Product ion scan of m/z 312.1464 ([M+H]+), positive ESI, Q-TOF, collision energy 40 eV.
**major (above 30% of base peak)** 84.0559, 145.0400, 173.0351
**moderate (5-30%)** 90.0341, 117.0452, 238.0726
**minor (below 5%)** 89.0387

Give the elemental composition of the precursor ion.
C16H18N5O2+
The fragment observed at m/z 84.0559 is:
C3H6N3+
Proposed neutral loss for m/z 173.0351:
C7H13N3
Which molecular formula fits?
C16H17N5O2
Identify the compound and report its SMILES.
CCC(C)n1nccc1NC(=O)c1n[nH]c2ccccc2c1=O
